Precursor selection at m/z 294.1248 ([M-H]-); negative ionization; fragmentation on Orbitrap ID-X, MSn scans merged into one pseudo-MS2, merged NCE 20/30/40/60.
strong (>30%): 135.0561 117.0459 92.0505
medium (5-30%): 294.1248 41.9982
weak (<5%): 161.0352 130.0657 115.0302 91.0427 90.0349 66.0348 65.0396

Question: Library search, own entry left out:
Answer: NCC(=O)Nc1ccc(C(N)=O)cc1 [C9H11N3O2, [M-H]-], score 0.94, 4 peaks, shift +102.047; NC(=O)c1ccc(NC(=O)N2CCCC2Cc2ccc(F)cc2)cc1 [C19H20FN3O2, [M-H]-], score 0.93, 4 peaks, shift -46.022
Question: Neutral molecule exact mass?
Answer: 295.1321
Question: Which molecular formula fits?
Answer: C17H17N3O2
Question: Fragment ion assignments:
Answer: 135.0561 C7H7N2O-, 117.0459 C7H5N2-, 92.0505 C6H6N-, 90.0349 C6H4N-, 41.9982 CNO-
Question: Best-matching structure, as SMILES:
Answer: O=C(Nc1ccc(C(N)=O)cc1)N1CCc2ccccc2C1
